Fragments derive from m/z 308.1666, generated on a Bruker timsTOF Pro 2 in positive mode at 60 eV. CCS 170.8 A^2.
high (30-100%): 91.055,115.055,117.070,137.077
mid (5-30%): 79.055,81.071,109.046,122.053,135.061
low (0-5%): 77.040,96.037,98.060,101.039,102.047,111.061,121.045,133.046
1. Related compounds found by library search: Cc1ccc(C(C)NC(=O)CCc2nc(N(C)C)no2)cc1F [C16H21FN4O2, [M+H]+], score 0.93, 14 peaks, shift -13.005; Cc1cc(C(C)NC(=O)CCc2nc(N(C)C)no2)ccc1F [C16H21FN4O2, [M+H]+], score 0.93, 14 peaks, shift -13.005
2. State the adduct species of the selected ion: [M+H]+
3. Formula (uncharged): C17H22FNO3
4. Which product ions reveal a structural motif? 109.046 = fluorobenzyl
5. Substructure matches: carboxylic acid; amide; benzene ring; aryl fluoride
6. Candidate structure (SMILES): Cc1cc(F)ccc1CCNC(=O)C1CCCC(C(=O)O)C1
7. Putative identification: 3-{[2-(4-fluoro-2-methylphenyl)ethyl]carbamoyl}cyclohexane-1-carboxylic acid
